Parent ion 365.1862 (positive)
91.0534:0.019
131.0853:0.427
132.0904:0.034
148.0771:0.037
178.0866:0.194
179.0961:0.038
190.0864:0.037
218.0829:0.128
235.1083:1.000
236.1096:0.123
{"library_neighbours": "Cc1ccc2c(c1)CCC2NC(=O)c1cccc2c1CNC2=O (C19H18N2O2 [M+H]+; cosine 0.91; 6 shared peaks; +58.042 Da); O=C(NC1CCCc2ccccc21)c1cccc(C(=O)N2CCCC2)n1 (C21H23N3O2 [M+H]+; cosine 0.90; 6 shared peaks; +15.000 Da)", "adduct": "[M+H]+", "neutral_mass": "364.1787", "formula": "C22H24N2O3", "fragments": "235.1083 C12H15N2O3+; 218.0829 C12H12NO3+; 190.0864 C11H12NO2+; 179.0961 C10H13NO2+; 178.0866 C10H12NO2+; 148.0771 C9H10NO+; 131.0853 C10H11+", "groups": "amide; lactam; benzene ring", "smiles": "O=C(COc1cccc(N2CCCC2=O)c1)NC1CCCc2ccccc21", "instrument": "Bruker timsTOF Pro 2", "collision_energy": "20 eV"}
